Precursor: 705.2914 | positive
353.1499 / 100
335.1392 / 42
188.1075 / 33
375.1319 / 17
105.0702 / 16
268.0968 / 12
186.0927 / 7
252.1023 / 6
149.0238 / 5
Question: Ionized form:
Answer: [2M+H]+
Question: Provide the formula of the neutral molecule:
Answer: C20H20N2O4
Question: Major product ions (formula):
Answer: 353.1499 C20H21N2O4+; 335.1392 C20H19N2O3+; 188.1075 C12H14NO+
Question: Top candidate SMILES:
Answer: c1ccc(CN2CCCC2=O)cc1CNC(=O)c1cccc(C(=O)O)c1
Question: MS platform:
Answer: Bruker timsTOF Pro 2
Question: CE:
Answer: stepped 20/40/60 eV
Question: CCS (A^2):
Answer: 256.0
